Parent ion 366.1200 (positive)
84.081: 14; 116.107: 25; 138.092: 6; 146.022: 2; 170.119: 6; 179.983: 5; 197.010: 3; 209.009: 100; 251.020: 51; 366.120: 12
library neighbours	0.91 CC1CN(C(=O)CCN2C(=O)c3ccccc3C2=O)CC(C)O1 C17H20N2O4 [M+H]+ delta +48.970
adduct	[M+H]+
neutral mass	365.1118
formula	C15H19ClF3N3O2
fragments	251.020 C9H7ClF3N2O+, 209.009 C7H5ClF3N2+, 116.107 C6H14NO+
smiles	COC1CCCN(C(=O)CCNc2ncc(C(F)(F)F)cc2Cl)C1
instrument	Bruker timsTOF Pro 2
collision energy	stepped 20/40/60 eV
ccs	179.4
